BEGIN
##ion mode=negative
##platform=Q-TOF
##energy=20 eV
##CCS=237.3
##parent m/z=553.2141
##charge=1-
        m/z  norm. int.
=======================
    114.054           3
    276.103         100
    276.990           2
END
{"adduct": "[2M-H]-", "formula": "C15H16FNO3", "smiles": "O=C(O)C1CCCN1C(=O)CC=Cc1ccc(F)cc1", "name": "(2S)-1-[4-(4-fluorophenyl)but-3-enoyl]pyrrolidine-2-carboxylic acid"}
